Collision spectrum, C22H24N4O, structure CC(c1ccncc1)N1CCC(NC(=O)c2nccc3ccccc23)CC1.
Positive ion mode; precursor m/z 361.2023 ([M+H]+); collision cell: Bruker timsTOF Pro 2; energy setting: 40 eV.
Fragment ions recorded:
80.051 (11), 84.082 (15), 106.066 (100), 128.050 (39), 156.045 (18), 189.139 (32), 225.103 (37), 282.161 (8)
Collision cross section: 188.5
